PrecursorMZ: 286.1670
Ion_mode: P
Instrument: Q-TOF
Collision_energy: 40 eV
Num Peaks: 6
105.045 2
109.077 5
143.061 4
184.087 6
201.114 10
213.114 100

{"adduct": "[M+H]+", "formula": "C15H19N5O", "smiles": "CNC(=O)CCNc1nc(-c2ccncc2)nc(C)c1C", "name": "3-{[5,6-dimethyl-2-(pyridin-4-yl)pyrimidin-4-yl]amino}-N-methylpropanamide"}
